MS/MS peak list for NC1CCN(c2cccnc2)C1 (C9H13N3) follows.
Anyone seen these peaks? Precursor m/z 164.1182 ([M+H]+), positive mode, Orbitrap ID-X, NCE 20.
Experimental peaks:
147.092:12[C9H11N2+] 164.118:100[C9H14N3+]
